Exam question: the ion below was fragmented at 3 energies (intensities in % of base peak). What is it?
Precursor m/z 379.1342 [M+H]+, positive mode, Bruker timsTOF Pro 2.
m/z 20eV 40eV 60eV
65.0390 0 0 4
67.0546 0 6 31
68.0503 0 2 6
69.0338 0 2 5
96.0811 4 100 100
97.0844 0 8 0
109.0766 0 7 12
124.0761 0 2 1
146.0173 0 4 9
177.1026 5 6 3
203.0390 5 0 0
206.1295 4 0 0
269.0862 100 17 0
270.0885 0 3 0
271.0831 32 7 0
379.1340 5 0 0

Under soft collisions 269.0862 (C13H15ClFN2O+) leads; under hard collisions 96.0811 (C6H10N+) leads.
1. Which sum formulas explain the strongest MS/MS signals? 269.0862 C13H15ClFN2O+; 109.0766 C6H9N2+; 96.0811 C6H10N+; 67.0546 C5H7+
2. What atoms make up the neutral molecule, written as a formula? C18H20ClFN4O2
3. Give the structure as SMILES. c1cc(NC(=O)CNC2(c3noc(C4CC4)n3)CCCC2)c(Cl)cc1F
4. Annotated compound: N-(2-chloro-4-fluorophenyl)-2-{[1-(5-cyclopropyl-1,2,4-oxadiazol-3-yl)cyclopentyl]amino}acetamide
